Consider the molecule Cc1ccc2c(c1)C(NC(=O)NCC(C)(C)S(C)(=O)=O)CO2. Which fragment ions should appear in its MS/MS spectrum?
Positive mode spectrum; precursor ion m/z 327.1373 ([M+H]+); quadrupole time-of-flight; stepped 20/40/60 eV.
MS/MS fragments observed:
# +++, 30-100%
72.081 [C4H10N+] / 105.070 [C8H9+] / 133.065 [C9H9O+] / 152.075 [C5H14NO2S+] / 195.080 [C6H15N2O3S+]
# ++, 5-30%
81.000 [CH5O2S+]
CCS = 168.5
